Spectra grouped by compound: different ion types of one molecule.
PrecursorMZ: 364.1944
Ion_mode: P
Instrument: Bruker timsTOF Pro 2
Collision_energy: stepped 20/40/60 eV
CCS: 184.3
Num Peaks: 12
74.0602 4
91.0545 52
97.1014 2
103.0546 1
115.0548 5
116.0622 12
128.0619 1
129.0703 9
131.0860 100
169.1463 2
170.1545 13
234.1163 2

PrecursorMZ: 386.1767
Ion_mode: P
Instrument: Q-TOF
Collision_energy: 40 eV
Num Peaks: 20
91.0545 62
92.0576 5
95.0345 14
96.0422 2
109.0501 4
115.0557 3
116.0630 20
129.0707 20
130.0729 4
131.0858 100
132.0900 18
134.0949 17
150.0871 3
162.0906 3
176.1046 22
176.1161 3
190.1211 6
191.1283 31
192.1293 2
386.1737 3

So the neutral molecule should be 363.1871 from 364.1944 as [M+H]+, 363.1875 from 386.1767 as [M+Na]+.
Formula	C20H29NO3S
Fragments	from the [M+Na]+ precursor, 191.1283 C10H18NNaO+, 176.1046 C9H15NNaO+, 131.0858 C10H11+, 116.0630 C9H8+, 91.0545 C7H7+
Name	2-[(2-cyclopropylphenyl)methanesulfonyl]-N-(2-methylcyclohexyl)propanamide
Smiles	CC1CCCCC1NC(=O)C(C)S(=O)(=O)Cc1ccccc1C1CC1
